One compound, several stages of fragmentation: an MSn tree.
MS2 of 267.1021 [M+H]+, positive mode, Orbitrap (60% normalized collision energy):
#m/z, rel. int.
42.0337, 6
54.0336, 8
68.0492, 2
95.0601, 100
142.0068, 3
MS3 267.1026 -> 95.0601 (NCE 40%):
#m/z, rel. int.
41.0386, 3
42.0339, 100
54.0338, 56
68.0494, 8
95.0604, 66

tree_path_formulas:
C10H15N6OS+ -(C5H8N4OS)-> C5H7N2+
Which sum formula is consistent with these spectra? C10H14N6OS
Structure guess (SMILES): Cc1nnc(NC(=O)N(C)Cc2cnn(C)c2)s1
